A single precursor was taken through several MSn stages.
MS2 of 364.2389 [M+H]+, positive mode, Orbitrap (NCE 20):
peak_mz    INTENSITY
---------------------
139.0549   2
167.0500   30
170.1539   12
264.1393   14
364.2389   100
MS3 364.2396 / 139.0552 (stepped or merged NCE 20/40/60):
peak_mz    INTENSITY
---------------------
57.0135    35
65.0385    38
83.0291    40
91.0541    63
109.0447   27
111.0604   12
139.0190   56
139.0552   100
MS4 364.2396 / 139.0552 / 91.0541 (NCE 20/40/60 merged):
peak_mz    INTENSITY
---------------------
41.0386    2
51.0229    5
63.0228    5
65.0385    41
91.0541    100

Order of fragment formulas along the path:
C20H31FN3O2+, minus C12H23N3O gives C8H8FO+, minus CHFO gives C7H7+
FORMULA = C20H30FN3O2
SMILES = CCOc1c(F)cccc1C(=O)N1CCC(CN2CCN(C)CC2)CC1
